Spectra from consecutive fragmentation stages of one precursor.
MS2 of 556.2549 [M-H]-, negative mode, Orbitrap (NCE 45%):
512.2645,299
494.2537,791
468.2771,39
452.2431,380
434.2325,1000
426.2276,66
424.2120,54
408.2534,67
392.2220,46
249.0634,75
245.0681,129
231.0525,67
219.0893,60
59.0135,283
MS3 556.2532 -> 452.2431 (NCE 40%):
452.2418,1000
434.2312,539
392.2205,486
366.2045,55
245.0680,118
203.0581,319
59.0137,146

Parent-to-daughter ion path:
C30H38NO9- -(C3H4O4)-> C27H34NO5-
Formula: C30H39NO9
Class: Organic acids and derivatives > Carboxylic acids and derivatives > Amino acids, peptides, and analogues
Smiles: CC(=O)OC1CCC2(C)C(CCC(C)C23Cc2c(O)cc4c(c2O3)CN(C(CCC(=O)O)C(=O)O)C4=O)C1(C)C
